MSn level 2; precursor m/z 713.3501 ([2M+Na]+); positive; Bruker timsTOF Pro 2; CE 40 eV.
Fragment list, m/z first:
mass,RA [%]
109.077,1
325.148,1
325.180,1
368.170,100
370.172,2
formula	C17H23N5O3
fragments	368.170 C17H23N5NaO3+
rdbe	9
smiles	Cc1c(NC(=O)C(NC(N)=O)C(C)C)c(=O)n(-c2ccccc2)n1C
